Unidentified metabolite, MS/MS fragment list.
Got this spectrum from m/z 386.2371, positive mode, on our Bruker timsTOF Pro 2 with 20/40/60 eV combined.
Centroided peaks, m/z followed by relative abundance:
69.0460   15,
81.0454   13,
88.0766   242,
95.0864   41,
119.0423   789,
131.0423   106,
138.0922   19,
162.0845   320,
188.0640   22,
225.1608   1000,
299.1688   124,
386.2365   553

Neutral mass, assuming [M+H]+: 386.2371 - 1.0073 = 385.2298 Da.
The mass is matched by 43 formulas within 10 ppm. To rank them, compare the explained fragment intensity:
C15H30F3N5O3 -0.7 ppm, 100%
C19H33FN3O2P +1.0 ppm, 100%
C18H29F2N5O2 +2.3 ppm, 100%
C16H34F2N3O3P -2.0 ppm, 95%
C11H32N9O4P -4.3 ppm, 94%
Both C18H29F2N5O2 and C15H30F3N5O3 annotate the same product ions, yet the formula is C18H29F2N5O2 (+2.3 ppm, RDBE 6).
Main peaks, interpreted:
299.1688 C14H21F2N4O+, loss of morpholine (C4H9NO)
225.1608 C12H21N2O2+, loss of C6H9F2N3
162.0845 C6H10F2N3+, loss of C12H20N2O2
131.0423 C5H5F2N2+, loss of C13H25N3O2
119.0423 C4H5F2N2+, loss of C14H25N3O2
95.0864 C7H11+, loss of C11H19F2N5O2
88.0766 C4H10NO+, loss of C14H20F2N4O
Correct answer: CN(Cc1nccn1C(F)F)C(=O)NCC1(N2CCOCC2)CCCCC1 with formula C18H29F2N5O2
